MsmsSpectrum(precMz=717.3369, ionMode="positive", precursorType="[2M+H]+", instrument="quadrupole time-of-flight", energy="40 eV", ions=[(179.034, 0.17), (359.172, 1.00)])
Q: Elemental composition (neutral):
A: C18H22N4O4
Q: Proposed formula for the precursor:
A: C36H45N8O8+
Q: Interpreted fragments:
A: 179.034 C9H7O4+
Q: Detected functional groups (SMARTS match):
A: carboxylic acid; amide; benzene ring; piperidine
Q: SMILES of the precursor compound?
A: CCc1nc(C2CCN(C(=O)c3ccc(OCC(=O)O)cc3)CC2)n[nH]1
